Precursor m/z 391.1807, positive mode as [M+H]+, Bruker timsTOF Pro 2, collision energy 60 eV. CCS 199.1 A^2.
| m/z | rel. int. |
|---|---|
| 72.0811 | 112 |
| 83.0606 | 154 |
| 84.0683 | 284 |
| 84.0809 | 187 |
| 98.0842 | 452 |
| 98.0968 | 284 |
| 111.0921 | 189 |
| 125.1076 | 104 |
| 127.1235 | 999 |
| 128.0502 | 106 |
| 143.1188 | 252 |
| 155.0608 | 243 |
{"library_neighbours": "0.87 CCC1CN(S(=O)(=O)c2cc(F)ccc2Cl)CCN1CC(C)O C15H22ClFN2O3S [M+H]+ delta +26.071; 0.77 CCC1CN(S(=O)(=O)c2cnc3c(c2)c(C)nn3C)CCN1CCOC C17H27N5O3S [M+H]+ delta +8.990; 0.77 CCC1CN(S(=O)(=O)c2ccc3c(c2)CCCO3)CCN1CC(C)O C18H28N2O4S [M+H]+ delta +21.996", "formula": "C19H26N4O3S", "rdbe": "9", "smiles": "CCC1CN(S(=O)(=O)c2cnc(-c3ccccc3)nc2)CCN1CCOC"}
